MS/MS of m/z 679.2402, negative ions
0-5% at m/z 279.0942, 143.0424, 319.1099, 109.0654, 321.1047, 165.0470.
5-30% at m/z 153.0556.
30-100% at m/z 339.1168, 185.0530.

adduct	[2M-H]-
formula	C16H18F2N2O4
rdbe	8
smiles	CC(=O)Nc1cc(NC(=O)CC2(C(=O)O)CCCC2)c(F)cc1F
instrument	Bruker timsTOF Pro 2
collision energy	stepped 20/40/60 eV
ccs	237.3
